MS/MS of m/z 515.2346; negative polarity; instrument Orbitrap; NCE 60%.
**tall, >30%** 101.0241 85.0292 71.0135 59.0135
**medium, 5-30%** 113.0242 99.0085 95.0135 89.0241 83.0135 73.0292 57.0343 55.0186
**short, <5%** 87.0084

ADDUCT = [M+HCOO]-
NEUTRAL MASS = 470.2363
FORMULA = C20H38O12
FRAGMENTS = 101.0241 C4H5O3-, 71.0135 C3H3O2-, 59.0135 C2H3O2-
CLASS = Lipids and lipid-like molecules > Fatty Acyls > Fatty acyl glycosides
GROUPS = alcohol; glycoside
SMILES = CC(C)CCC(O)CCOC1OC(CO)C(O)C(O)C1OC1OC(CO)C(O)C(O)C1O
